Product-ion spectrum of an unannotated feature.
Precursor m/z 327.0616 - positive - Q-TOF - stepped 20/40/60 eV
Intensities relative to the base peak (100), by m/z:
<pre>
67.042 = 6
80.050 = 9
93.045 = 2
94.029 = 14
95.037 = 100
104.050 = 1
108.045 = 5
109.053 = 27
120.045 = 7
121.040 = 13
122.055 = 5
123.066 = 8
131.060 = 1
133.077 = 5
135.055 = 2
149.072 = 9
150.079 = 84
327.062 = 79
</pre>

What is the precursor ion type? [M+H]+. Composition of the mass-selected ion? C14H13F2N2O3S+. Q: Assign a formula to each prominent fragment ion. 133.077 C8H9N2+; 120.045 C7H6NO+; 109.053 C6H7NO+; 108.045 C6H6NO+; 95.037 C5H5NO+; 94.029 C5H4NO+; 80.050 C5H6N+; 67.042 C4H5N+. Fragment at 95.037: C5H5NO+. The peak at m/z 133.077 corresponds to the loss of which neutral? C6H4F2O3S. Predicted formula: C14H12F2N2O3S. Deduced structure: CC1CN(S(=O)(=O)c2ccc(F)cc2F)c2cccnc2O1.
